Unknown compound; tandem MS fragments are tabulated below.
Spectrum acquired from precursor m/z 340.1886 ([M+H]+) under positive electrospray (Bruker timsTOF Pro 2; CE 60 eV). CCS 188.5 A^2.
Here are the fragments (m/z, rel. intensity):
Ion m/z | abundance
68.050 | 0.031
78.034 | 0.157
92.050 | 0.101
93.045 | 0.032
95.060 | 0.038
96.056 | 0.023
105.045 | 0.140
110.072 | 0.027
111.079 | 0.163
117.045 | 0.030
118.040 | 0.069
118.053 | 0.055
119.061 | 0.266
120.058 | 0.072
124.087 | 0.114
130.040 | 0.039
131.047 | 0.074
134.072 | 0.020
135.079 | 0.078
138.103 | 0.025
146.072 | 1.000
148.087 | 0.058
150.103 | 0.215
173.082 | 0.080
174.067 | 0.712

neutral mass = 339.1808
precursor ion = C17H22N7O+
formula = C17H21N7O
smiles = CCc1nnc2n1CC(NC(=O)c1cnc3c(c1)c(C)nn3C)CC2
